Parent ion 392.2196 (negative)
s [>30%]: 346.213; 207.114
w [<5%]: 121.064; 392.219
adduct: [M+HCOO]-
neutral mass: 347.2209
formula: C19H29N3O3
precursor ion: C20H30N3O5-
fragments: 346.213 C19H28N3O3-; 207.114 C11H15N2O2-
neutral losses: CH2O2 (formic acid from the adduct) to 346.213
smiles: COc1ccccc1CCNC(=O)CNC(=O)NC1CCC(C)CC1
instrument: Bruker timsTOF Pro 2
collision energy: 20 eV
ccs: 198.1
